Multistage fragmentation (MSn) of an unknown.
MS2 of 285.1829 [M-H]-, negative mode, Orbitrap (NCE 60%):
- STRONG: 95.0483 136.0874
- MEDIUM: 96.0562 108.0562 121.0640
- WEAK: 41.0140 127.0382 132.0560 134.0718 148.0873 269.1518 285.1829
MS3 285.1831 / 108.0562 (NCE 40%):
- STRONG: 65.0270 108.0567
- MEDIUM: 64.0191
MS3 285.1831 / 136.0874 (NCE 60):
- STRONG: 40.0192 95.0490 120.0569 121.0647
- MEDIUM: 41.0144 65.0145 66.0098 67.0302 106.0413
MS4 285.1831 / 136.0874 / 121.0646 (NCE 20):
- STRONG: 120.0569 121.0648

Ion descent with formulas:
C15H21N6-, minus C10H15N3 gives C5H6N3-
C15H21N6-, minus C8H11N3 gives C7H10N3-, minus CH3 gives C6H7N3-
formula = C15H22N6
smiles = Cc1nc(C2CCCN(c3cc(C(C)C)ncn3)C2)n[nH]1
